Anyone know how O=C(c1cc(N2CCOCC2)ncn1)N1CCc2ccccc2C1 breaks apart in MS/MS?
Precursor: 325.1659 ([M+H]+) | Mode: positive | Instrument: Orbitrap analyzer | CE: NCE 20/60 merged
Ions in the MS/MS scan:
73.0281 2
115.0539 7 C9H7+
117.0695 16 C9H9+
132.0804 5 C9H10N+
137.0705 63
166.0972 3 C8H12N3O+
221.1032 6 C10H13N4O2+
325.1660 100 C18H21N4O2+
